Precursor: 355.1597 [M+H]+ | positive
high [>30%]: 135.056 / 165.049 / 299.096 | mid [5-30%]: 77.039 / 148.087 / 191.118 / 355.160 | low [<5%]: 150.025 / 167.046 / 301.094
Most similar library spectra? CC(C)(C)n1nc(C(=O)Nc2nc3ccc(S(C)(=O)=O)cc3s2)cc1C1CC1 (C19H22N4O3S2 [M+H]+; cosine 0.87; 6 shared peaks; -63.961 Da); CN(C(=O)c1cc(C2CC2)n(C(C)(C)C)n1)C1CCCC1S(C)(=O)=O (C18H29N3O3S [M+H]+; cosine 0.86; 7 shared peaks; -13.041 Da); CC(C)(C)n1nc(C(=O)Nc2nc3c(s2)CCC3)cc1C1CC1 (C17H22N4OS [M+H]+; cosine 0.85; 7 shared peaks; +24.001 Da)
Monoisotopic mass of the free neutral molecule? 354.1514
Top-ranked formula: C19H22N4OS
Write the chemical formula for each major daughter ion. 299.096 C15H15N4OS+, 165.049 C8H9N2S+, 135.056 C7H7N2O+
What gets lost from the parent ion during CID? C4H8 (butene) to 299.096
Notable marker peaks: 77.039 = phenyl
Proposed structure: CN(C(=O)c1cc(C2CC2)n(C(C)(C)C)n1)c1nc2ccccc2s1
Any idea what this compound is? N-(1,3-benzothiazol-2-yl)-1-tert-butyl-5-cyclopropyl-N-methyl-1H-pyrazole-3-carboxamide
Instrument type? Bruker timsTOF Pro 2
CE: 20/40/60 eV combined
CCS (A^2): 187.6
